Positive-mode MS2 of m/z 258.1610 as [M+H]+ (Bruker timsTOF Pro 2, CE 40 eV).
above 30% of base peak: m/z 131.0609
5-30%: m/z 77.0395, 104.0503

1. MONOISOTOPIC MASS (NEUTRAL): 257.1528
2. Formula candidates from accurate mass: C13H24NO2P (-2.9 ppm), C15H19N3O (+3.5 ppm), C14H24ClNO (-3.6 ppm), C10H19F4N3 (+8.6 ppm), C8H16FN9 (+9.5 ppm); 9 CHNOPSFCl formulas within 10 ppm
3. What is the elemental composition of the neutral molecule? C15H19N3O
4. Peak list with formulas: 131.0609 C8H7N2+; 77.0395 C6H5+
5. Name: 3-[(3-cyclopropylmorpholin-4-yl)methyl]-1H-indazole
6. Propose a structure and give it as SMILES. n1[nH]c2ccccc2c1CN1CCOCC1C1CC1
